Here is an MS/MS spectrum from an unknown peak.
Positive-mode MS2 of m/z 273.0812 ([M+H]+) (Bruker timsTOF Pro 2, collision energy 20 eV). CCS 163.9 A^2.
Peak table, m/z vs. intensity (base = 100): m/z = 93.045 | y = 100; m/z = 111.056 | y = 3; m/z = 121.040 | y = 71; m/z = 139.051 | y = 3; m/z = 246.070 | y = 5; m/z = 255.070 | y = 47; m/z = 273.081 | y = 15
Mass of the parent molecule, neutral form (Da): 272.0732. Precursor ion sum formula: C13H13N4OS+. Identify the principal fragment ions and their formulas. 255.070 C13H11N4S+; 121.040 C6H5N2O+; 93.045 C5H5N2+. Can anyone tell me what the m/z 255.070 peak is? C13H11N4S+. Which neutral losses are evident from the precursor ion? H2O (water) to 255.070. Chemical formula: C13H12N4OS. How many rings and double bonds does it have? 10. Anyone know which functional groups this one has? amide, nitrile, thiophene. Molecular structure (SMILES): Cc1cnc(C(=O)Nc2sc(C)c(C)c2C#N)cn1.
